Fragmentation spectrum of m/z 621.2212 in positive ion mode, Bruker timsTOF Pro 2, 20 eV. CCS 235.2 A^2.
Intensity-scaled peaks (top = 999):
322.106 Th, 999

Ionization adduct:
[2M+Na]+
Determine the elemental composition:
C17H17NO4
Which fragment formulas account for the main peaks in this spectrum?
322.106 C17H17NNaO4+
